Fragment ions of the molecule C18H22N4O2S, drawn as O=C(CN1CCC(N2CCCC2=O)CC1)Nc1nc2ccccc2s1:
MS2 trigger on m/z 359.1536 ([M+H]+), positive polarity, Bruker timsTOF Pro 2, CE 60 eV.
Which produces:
Small, up to 5%:
98.0975 [C6H12N+]	82.0662 [C5H8N+]	94.0663 [C6H8N+]	151.0329 [C7H7N2S+]	93.0709 [C7H9+]
Medium, 5 to 30%:
96.0817 [C6H10N+]	110.0975 [C7H12N+]	124.0764 [C7H10NO+]	152.1079 [C9H14NO+]	84.0454 [C4H6NO+]
Large, over 30%:
138.0920 [C8H12NO+]
Collision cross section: 185.2
